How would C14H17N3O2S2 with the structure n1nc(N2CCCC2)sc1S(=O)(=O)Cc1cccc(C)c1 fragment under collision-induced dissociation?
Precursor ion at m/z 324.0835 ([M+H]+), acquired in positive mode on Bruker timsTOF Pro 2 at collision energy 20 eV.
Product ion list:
# Peak m/z	INTENSITY	Ion
97.0767	0.22
105.0706	0.40	C8H9+
114.0378	0.02
260.1219	1.00
324.0838	0.52	C14H18N3O2S2+
CCS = 171.5
